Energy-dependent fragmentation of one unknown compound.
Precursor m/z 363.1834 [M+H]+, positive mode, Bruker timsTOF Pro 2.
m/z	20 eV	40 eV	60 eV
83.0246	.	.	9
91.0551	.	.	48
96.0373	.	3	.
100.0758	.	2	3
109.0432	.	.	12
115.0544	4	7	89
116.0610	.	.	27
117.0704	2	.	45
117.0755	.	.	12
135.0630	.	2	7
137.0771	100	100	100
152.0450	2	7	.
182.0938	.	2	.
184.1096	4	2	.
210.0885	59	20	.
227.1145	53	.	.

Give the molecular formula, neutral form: C18H23FN4O3
Putative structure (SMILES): Cc1noc(C2CN(C(=O)NC(C)c3ccc(F)c(C)c3)CC(C)O2)n1
